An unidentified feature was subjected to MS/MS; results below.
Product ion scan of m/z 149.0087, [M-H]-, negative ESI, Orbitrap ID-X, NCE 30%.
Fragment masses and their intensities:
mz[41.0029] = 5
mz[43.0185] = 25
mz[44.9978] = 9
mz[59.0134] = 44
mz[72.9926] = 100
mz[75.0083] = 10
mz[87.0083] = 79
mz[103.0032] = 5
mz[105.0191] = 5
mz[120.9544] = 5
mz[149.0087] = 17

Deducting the [M-H]- adduct from the precursor gives 149.0087 + 1.0073 = 150.0160 Da.
No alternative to C4H6O6 lies within 5 ppm; its error is -3.1 ppm and RDBE is 2.
Diagnostic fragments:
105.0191 C3H5O4-, loss of carbon dioxide (CO2)
103.0032 C3H3O4-, loss of formic acid (or H2O + CO) (CH2O2)
87.0083 C3H3O3-, loss of CH2O3
75.0083 C2H3O3-, loss of C2H2O3
72.9926 C2HO3-, loss of C2H4O3
59.0134 C2H3O2-, loss of C2H2O4; acetate or sugar cross-ring ion
44.9978 CHO2-, loss of C3H4O4
43.0185 C2H3O-, loss of C2H2O5
41.0029 C2HO-, loss of C2H4O5
Biosynthetic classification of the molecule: Fatty acids / Fatty Acids and Conjugates
Here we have Tartaric acid, C4H6O6, whose SMILES is O=C(O)C(O)C(O)C(=O)O.
